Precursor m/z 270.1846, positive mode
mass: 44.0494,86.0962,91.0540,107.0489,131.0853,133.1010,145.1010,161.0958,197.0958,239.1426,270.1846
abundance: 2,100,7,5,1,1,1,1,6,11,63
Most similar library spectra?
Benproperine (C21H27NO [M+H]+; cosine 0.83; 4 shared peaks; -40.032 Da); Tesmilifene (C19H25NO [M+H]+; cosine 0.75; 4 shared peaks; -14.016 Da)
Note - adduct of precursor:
[M+H]+
Neutral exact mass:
269.1780
Which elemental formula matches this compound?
C18H23NO
Compound:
Bifemelane
Compound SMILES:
CNCCCCOc1ccccc1Cc1ccccc1
Instrument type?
Orbitrap ID-X
Energy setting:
20% (normalized)
